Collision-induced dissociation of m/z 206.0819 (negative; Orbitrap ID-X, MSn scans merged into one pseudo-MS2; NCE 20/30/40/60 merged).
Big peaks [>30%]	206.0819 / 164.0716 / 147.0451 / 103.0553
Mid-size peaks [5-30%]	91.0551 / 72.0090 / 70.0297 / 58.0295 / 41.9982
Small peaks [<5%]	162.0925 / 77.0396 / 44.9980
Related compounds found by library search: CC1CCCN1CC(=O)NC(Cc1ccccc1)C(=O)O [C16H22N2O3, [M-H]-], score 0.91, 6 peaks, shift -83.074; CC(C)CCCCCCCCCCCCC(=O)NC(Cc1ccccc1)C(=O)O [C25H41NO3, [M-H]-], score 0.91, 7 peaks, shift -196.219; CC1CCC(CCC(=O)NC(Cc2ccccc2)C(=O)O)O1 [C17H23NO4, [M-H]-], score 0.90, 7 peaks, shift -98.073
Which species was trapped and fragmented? [M-H]-
Q: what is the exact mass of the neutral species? 207.0895
Suggest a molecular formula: C11H13NO3
Annotated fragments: 164.0716 C9H10NO2-; 147.0451 C9H7O2-; 103.0553 C8H7-
How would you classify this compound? Organic acids and derivatives > Carboxylic acids and derivatives > Amino acids, peptides, and analogues
Classify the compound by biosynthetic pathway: Amino acids and Peptides; Small peptides; Dipeptides
2D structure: CC(=O)NC(Cc1ccccc1)C(=O)O
Compound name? N-Acetyl-DL-phenylalanine
